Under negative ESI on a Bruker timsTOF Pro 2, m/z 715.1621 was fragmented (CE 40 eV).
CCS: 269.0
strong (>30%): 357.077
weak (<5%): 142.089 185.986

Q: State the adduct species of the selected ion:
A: [2M-H]-
Q: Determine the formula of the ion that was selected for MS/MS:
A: C32H39Cl4N4O6-
Q: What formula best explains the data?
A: C16H20Cl2N2O3
Q: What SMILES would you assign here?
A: CC(Nc1ccc(Cl)cc1Cl)C(=O)NC1CCC(C(=O)O)CC1
Q: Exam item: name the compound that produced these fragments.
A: 4-{2-[(2,4-dichlorophenyl)amino]propanamido}cyclohexane-1-carboxylic acid
